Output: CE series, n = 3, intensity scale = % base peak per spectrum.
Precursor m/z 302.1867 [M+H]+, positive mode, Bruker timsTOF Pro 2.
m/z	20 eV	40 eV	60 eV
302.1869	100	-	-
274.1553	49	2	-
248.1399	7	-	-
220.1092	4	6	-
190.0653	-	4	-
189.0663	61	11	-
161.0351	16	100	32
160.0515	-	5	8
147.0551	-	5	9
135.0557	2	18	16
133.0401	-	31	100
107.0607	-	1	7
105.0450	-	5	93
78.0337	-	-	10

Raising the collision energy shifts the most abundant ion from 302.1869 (C17H24N3O2+) to 133.0401 (C7H5N2O+).
fragments	274.1553 C15H20N3O2+; 189.0663 C10H9N2O2+; 161.0351 C8H5N2O2+; 135.0557 C7H7N2O+; 133.0401 C7H5N2O+; 105.0450 C6H5N2+; 78.0337 C5H4N+
formula	C17H23N3O2
smiles	CCCN(CC1CC1)C(=O)c1ccc2[nH]c(OCC)nc2c1
